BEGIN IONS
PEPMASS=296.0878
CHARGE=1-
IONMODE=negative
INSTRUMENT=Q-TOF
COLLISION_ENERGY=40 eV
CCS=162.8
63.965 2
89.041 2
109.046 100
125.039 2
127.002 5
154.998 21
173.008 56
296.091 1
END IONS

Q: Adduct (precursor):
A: [M-H]-
Q: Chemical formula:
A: C13H16FN3O2S
Q: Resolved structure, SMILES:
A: Cc1cc(F)ccc1S(=O)(=O)Nc1c(C)nn(C)c1C
